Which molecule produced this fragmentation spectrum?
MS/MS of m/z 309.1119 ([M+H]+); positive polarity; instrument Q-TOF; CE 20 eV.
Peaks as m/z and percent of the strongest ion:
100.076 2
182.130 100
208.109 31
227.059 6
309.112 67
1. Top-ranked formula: C14H17ClN4O2
2. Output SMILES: Cc1cnn(CC2CN(C(=O)c3cc(Cl)c[nH]3)CCO2)c1
